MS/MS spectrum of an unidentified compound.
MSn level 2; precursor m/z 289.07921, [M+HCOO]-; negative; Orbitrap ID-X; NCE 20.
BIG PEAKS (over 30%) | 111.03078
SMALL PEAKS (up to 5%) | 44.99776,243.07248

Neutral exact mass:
244.0808
What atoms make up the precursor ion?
C9H13N4O7-
Fragment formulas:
111.03078 C3H3N4O-
What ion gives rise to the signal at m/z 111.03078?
C3H3N4O-
Determine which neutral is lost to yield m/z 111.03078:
C6H10O6
What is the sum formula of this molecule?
C8H12N4O5
How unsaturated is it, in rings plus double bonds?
5
Compound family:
Triazole ribonucleosides and ribonucleotides
Substructures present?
amide; alcohol
Best-matching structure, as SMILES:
c1(C(N)=O)ncn(C2OC(CO)C(O)C2O)n1
Annotated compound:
ribavirin
Best-documented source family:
Trichocomaceae
